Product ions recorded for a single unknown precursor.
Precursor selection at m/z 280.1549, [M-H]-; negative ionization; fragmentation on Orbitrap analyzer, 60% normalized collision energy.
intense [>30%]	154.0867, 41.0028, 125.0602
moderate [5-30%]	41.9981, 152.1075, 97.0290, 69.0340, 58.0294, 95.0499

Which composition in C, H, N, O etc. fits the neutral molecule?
C15H23NO4
What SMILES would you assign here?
O=C(O)C1CC12CCN(C(=O)CCC1CCCO1)CC2
